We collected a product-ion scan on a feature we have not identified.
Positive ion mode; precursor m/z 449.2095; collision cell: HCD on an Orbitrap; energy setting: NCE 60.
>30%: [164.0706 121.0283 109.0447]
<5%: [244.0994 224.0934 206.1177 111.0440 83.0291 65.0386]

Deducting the [M+H]+ adduct from the precursor gives 449.2095 - 1.0073 = 448.2022 Da.
Elemental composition C24H25FN6O2 (-0.2 ppm, RDBE 15), picked from 90 formulas within 5 ppm.
How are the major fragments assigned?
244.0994 C12H11FN5+, loss of C12H15NO2
224.0934 C12H10N5+, loss of C12H16FNO2
164.0706 C9H10NO2+, loss of C15H16FN5
121.0283 C7H5O2+, loss of C17H21FN6
109.0447 C7H6F+, loss of C17H20N6O2; fluorobenzyl
Substructure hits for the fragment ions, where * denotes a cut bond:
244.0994 *n1ncc2c(NCc3ccc(F)cc3)ncnc21
224.0934 *c1ccc(CNc2ncnc3c2cnn3*)cc1
121.0283 *Oc1ccc(C(*)=O)cc1
109.0447 *Cc1ccc(F)cc1
So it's CC(C)Oc1ccc(C(=O)NCCn2ncc3c(NCc4ccc(F)cc4)ncnc32)cc1, which fits C24H25FN6O2.
